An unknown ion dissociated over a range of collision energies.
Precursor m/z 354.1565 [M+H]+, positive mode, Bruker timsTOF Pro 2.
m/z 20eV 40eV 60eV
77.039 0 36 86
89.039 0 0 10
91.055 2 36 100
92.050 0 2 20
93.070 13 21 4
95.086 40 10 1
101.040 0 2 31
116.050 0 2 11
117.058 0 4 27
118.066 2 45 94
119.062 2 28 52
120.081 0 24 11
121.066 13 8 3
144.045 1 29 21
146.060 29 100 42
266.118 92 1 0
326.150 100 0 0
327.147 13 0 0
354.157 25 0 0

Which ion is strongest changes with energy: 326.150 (C18H20N3O3+) at the low end, 91.055 (C7H7+) at the high end.
fragments: 326.150 C18H20N3O3+, 266.118 C17H16NO2+, 146.060 C9H8NO+, 144.045 C9H6NO+, 121.066 C8H9O+, 120.081 C8H10N+, 119.062 C7H7N2+, 118.066 C8H8N+
formula: C18H19N5O3
smiles: O=C1NC(=O)CC(c2ccc(NC(=O)CCC3(CCC#C)N=N3)cc2)N1
